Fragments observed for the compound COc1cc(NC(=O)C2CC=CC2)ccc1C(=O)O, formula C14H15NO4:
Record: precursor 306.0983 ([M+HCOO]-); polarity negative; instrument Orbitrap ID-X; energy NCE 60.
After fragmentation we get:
41.9981[9]
44.9977[16]
91.0183[2]
92.0500[2]
107.0371[77]
122.0605[64]
134.0241[100]
151.0267[22]
166.0499[2]
178.0138[37]
216.1021[6]
